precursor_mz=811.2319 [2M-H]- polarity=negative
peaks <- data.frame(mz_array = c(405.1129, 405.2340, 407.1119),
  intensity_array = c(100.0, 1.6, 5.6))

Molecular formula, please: C19H22N2O6S
Calculated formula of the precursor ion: C38H43N4O12S2-
Instrument: Bruker timsTOF Pro 2
CE: 20 eV
CCS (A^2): 276.4
